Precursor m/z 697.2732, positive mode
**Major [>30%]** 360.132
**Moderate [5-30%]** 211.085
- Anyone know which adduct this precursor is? [2M+Na]+
- Formula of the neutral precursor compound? C19H19N3O3
- Structure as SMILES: COc1ccccc1NC(=O)NCCc1coc(-c2ccccc2)n1
- MS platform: Bruker timsTOF Pro 2
- Energy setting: 20/40/60 eV combined
- Collision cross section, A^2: 255.1
